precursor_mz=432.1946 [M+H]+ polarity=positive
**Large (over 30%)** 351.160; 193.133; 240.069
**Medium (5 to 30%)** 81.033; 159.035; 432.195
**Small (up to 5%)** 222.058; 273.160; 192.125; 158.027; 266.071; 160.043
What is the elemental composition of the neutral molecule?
C22H29N3O4S
Write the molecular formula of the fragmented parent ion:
C22H30N3O4S+
Structure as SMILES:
O(CC=CCNC(=O)C[S+]([O-])Cc1ccco1)c1cc(CN2CCCCC2)ccn1
Identified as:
lafutidine
Instrument:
Orbitrap ID-X
Energy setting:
20% (normalized)
